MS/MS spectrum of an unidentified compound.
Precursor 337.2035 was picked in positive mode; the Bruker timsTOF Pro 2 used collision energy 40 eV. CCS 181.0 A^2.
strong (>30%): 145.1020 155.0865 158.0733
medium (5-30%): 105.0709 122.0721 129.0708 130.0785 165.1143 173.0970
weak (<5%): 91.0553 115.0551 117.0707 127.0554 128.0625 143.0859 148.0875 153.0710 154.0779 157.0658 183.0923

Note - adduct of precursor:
[M+H]+
MONOISOTOPIC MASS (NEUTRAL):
336.1950
Assign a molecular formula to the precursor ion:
C20H25N4O+
For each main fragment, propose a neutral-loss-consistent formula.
173.0970 C12H13O+; 155.0865 C12H11+; 145.1020 C11H13+
Suggest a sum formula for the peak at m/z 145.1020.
C11H13+
Identify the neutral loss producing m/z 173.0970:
C8H12N4
Molecular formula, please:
C20H24N4O
Rings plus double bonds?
11
Notes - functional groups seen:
amide, benzene ring, piperazine
Enter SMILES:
Cc1ccc(C2CC2C(=O)N2CCN(c3cnccn3)CC2)cc1C
Known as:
2-{4-[2-(3,4-dimethylphenyl)cyclopropanecarbonyl]piperazin-1-yl}pyrazine
